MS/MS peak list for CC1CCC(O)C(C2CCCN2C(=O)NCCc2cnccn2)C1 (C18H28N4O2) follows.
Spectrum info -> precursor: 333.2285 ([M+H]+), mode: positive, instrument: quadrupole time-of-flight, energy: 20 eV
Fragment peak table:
+++ (30-100%): m/z 166.1600 [C11H20N+]	184.1705 [C11H22NO+]	315.2186 [C18H27N4O+]	333.2297 [C18H29N4O2+]
++ (5-30%): m/z 114.0557	124.0878 [C6H10N3+]	149.1332 [C11H17+]	150.0670 [C7H8N3O+]	192.1394 [C12H18NO+]	210.1494 [C12H20NO2+]
+ (0-5%): m/z 167.0938 [C7H11N4O+]
